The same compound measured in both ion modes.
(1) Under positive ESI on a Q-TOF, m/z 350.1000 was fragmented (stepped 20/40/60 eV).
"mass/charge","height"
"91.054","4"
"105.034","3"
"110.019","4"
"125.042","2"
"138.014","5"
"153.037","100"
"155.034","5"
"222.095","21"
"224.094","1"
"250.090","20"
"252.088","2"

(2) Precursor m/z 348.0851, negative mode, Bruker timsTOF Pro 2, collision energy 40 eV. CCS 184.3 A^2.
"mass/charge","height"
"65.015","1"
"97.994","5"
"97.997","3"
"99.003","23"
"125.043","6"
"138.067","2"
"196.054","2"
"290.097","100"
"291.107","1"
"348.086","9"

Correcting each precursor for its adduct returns 349.0927 from 350.1000 as [M+H]+; 349.0924 from 348.0851 as [M-H]-.
formula	C16H19N3O2S2
fragments	from the [M-H]- precursor, 125.043 C7H9S-; 99.003 C3H3N2S-; 97.994 C3H2N2S-
smiles	CCc1sc(C(=O)N2CCCC2C(=O)Nc2nccs2)cc1C
